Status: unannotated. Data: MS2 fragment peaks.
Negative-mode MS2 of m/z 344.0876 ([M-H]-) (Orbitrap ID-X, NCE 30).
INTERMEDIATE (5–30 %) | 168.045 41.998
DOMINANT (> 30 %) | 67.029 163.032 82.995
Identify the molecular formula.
C17H16FN3O2S
Structure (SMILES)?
c1c(C(=O)NCC(c2cccs2)n2cccn2)ccc(OC)c1F
